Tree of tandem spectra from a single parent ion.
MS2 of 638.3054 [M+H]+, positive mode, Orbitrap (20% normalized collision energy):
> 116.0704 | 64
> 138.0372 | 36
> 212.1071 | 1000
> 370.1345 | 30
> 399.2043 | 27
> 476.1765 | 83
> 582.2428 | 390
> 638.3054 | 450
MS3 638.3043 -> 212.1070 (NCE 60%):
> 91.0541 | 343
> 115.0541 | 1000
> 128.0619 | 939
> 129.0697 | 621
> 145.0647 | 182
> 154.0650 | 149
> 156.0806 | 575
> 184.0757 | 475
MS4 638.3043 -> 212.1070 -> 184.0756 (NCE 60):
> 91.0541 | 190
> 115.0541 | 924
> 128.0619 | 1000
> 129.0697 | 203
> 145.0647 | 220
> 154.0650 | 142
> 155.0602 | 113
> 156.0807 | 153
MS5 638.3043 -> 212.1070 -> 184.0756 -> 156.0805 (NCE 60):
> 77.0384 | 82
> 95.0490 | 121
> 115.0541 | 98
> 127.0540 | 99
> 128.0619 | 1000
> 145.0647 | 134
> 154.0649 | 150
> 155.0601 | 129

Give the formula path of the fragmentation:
C38H44N3O4S+ -(C24H30N2O3S)-> C14H14NO+ -(C2H4)-> C12H10NO+ -(CO)-> C11H10N+
FORMULA: C38H43N3O4S
CLASS: Organoheterocyclic compounds > Pyridines and derivatives > Phenylpyridines
SMILES: CCOc1ccc(-c2ccc(Cn3c(CC(C)(C)C(=O)O)c(SC(C)(C)C)c4cc(OCc5ccc(C)cn5)ccc43)cc2)cn1
NAME: Fiboflapon
